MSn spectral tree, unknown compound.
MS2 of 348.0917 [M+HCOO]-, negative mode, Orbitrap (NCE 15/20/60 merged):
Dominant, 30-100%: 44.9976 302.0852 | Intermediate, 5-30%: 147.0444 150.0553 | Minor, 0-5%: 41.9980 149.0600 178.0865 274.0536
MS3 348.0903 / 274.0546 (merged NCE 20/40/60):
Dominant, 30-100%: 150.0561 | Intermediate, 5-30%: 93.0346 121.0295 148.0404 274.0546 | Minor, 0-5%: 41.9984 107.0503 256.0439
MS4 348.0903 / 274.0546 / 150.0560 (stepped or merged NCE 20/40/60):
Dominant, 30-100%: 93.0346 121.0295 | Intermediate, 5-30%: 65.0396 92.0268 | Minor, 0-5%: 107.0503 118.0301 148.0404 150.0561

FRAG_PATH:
C17H18NO5S-, minus C3H6O2 gives C14H12NO3S-, minus C6H4OS gives C8H8NO2-
Formula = C16H17NO3S
Smiles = O=C(Cc1cccs1)NCC1(O)CCOc2ccccc21
